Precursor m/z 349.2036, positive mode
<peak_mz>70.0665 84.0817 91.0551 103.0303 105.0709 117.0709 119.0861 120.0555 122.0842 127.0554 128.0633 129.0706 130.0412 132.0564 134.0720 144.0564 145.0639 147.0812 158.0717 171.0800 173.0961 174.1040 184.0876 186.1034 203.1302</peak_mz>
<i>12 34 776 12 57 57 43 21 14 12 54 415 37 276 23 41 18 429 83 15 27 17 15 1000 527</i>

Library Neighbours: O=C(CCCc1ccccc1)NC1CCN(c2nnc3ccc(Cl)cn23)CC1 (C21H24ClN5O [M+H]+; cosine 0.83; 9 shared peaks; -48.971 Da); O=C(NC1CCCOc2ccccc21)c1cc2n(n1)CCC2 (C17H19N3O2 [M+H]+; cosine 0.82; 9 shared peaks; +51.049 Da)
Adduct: [M+H]+
Formula: C21H24N4O
Fragments: 203.1302 C11H15N4+; 186.1034 C11H12N3+; 158.0717 C9H8N3+; 147.0812 C10H11O+; 132.0564 C7H6N3+; 129.0706 C10H9+; 117.0709 C9H9+; 91.0551 C7H7+
Groups: amide, nitrile, benzene ring, pyridine, pyrrolidine
Smiles: c1nc(C#N)ccc1NCC1CCCN1C(=O)CCCc1ccccc1
Instrument: Bruker timsTOF Pro 2
Collision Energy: 40 eV
